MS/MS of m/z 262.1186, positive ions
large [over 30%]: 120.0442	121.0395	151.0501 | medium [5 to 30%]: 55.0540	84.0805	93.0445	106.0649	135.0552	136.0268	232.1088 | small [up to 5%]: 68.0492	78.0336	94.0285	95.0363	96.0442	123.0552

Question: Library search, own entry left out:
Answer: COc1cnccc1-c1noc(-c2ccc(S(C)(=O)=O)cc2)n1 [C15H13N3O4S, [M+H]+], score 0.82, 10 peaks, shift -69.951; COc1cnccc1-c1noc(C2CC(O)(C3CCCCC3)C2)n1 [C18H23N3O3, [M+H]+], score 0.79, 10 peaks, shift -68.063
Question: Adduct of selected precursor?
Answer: [M+H]+
Question: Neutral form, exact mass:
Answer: 261.1113
Question: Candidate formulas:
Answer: C13H15N3O3 (-0.1 ppm), C11H17F2N3S (+0.8 ppm), C10H19ClF3NO (+2.3 ppm), C8H16ClN7O (+3.2 ppm), C8H15F4N3O2 (+4.9 ppm); 9 CHNOPSFCl formulas within 5 ppm
Question: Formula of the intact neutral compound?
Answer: C13H15N3O3
Question: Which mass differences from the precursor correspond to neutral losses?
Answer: CH2O (formaldehyde) to 232.1088
Question: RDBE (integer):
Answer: 8
Question: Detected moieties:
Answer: methoxy; pyridine
Question: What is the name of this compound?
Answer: 4-[5-(3-ethyloxetan-3-yl)-1,2,4-oxadiazol-3-yl]-3-methoxypyridine
Question: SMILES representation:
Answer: CCC1(c2nc(-c3ccncc3OC)no2)COC1
Question: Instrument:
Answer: Orbitrap ID-X
Question: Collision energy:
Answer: NCE 60%
